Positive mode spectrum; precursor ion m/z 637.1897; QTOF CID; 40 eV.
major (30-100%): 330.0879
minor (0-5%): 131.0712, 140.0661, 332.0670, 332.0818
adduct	[2M+Na]+
formula	C14H17N3O3S
precursor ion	C28H34N6NaO6S2+
groups	amide; tertiary amine; morpholine; furan; thiazole
smiles	CC1CN(Cc2csc(-c3ccoc3)n2)CC(C(N)=O)O1
name	(6R)-4-{[2-(furan-3-yl)-1,3-thiazol-4-yl]methyl}-6-methylmorpholine-2-carboxamide
